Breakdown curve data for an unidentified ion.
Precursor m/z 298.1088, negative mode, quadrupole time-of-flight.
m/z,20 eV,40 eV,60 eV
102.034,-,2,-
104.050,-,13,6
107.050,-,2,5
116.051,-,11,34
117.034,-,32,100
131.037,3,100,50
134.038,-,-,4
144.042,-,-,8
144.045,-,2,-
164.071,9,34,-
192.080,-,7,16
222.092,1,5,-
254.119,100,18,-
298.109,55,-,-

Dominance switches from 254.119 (C16H16NO2-) to 117.034 (C8H5O-) across the collision energy range.
adduct: [M-H]-
formula: C17H17NO4
smiles: COC(C(=O)NCc1ccc(C(=O)O)cc1)c1ccccc1
